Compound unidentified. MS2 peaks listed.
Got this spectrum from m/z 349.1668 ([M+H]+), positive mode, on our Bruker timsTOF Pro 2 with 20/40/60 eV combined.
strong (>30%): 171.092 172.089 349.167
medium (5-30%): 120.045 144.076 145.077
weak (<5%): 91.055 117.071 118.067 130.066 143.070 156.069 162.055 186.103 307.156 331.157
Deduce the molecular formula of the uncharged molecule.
C20H20N4O2
Report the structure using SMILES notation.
CC(=O)Nc1ccc(C(=O)NC(C)c2ccc(-n3ccnc3)cc2)cc1
